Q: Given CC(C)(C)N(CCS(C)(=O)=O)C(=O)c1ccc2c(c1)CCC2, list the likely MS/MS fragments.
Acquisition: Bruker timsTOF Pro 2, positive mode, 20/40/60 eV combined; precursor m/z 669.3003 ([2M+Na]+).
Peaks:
peak	peak_mz	intensity %
1	346.145	100
2	290.082	11
3	188.107	17
CCS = 255.8
